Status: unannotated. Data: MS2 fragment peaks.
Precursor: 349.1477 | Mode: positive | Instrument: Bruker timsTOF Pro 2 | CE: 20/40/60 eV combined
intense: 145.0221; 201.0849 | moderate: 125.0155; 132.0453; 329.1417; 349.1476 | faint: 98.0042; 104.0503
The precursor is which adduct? [M+H]+
Neutral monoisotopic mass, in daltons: 348.1398
Formula, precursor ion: C17H19F2N4O2+
Note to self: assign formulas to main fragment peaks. 329.1417 C17H18FN4O2+, 201.0849 C9H11F2N2O+, 145.0221 C5H3F2N2O+
Which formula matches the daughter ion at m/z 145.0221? C5H3F2N2O+
Which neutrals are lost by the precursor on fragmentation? FH (hydrogen fluoride) to 329.1417
Neutral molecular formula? C17H18F2N4O2
Rings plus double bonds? 10
What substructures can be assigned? amide, benzene ring, pyrazole
Please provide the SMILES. CC(C)Cn1ncc(C(=O)NCc2nc3ccccc3o2)c1C(F)F
